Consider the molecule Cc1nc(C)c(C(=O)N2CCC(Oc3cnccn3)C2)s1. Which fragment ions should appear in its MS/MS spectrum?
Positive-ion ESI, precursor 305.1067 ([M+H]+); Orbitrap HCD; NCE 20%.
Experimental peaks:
strong (>30%): 140.016
medium (5-30%): 192.077 209.075 305.107
